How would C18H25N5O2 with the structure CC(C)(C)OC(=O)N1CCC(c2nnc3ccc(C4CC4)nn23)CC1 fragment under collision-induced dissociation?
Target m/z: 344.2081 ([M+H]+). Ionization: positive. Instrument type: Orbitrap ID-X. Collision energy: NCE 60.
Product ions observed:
>30%: 270.1354 / 244.1560 / 187.0980 / 227.1294. 5-30%: 161.0822 / 82.0650 / 174.1028 / 230.1039 / 136.0870 / 109.0760 / 185.0823 / 199.0981. <5%: 159.0665 / 134.0713 / 242.1041 / 200.1053 / 119.0604 / 242.1404 / 41.0386 / 57.0698.
